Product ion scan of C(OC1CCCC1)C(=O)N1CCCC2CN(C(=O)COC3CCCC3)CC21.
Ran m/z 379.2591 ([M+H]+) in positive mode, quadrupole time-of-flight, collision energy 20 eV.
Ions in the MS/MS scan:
intermediate, 5 to 30% at m/z 185.129 [C9H17N2O2+].
dominant, over 30% at m/z 243.134 [C11H19N2O4+], 379.259 [C21H35N2O4+], 311.197 [C16H27N2O4+].
